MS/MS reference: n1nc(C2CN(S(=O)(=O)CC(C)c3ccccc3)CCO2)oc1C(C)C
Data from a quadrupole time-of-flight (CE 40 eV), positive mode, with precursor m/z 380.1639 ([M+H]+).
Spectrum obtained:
86.0604 6 C4H8NO+
91.0546 100 C7H7+
113.0714 4 C5H9N2O+
119.0860 5 C9H11+
169.0972 2 C8H13N2O2+
198.1238 6 C9H16N3O2+
CCS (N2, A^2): 186.2
